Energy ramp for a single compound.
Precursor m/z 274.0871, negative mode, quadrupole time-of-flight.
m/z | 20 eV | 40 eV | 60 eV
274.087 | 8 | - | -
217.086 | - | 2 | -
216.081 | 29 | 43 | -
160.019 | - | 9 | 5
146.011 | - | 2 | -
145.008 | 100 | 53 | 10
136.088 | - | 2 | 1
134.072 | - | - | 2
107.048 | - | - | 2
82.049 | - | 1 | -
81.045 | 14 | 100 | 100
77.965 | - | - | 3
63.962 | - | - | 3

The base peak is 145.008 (C4H5N2O2S-) when the collision energy is low and 81.045 (C4H5N2-) when it is high.
Adduct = [M-H]-
Fragments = 216.081 C8H14N3O2S-, 145.008 C4H5N2O2S-, 81.045 C4H5N2-
Formula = C10H17N3O4S
Name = 2-[N-(butan-2-yl)-1-methyl-1H-pyrazole-5-sulfonamido]acetic acid
Smiles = CCC(C)N(CC(=O)O)S(=O)(=O)c1ccnn1C
